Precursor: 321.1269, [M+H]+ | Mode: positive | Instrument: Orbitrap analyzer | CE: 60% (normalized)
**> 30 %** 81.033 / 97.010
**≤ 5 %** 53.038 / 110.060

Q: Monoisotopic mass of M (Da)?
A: 320.1195
Q: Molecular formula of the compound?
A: C16H20N2O3S
Q: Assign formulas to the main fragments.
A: 97.010 C5H5S+; 81.033 C5H5O+; 53.038 C4H5+
Q: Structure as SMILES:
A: O=C(NC1CCOCC1)N(Cc1ccoc1)Cc1cccs1
